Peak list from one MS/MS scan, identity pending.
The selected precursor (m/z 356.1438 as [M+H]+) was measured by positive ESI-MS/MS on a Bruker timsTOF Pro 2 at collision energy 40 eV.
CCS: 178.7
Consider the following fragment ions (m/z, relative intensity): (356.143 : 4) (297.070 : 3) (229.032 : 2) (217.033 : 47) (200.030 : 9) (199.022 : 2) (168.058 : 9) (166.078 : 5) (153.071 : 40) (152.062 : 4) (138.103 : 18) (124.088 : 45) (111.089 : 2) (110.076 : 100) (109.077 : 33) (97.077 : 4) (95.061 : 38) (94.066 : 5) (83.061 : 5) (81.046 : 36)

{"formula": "C19H21N3O2S", "smiles": "CCn1nccc1CN(C)S(=O)(=O)c1ccccc1-c1ccccc1"}
